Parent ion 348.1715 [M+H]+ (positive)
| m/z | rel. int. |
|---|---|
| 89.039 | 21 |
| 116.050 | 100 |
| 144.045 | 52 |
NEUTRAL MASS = 347.1634
CANDIDATE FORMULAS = C21H21N3O2 (+2.4 ppm), C12H27ClFN3O5 (+5.5 ppm), C10H23F2N5O6 (+7.4 ppm), C13H28F2NO5P (-8.9 ppm); 52 CHNOPSFCl formulas within 10 ppm
FORMULA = C21H21N3O2
SMILES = O=C(Nc1ccccc1)C1CCCN(C(=O)c2cc3ccccn3c2)C1
INSTRUMENT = Bruker timsTOF Pro 2
COLLISION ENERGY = 60 eV
CCS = 187.8
